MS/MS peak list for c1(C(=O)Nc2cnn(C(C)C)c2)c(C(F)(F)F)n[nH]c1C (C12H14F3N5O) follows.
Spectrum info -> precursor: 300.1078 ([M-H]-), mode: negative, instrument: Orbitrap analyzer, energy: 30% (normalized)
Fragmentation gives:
233.0836 100
260.0945 43 C12H11FN5O-
280.1008 42 C12H12F2N5O-
190.0289 13
152.0260 12 C6H3FN3O-
191.0367 12
300.1069 6 C12H13F3N5O-
218.0472 3
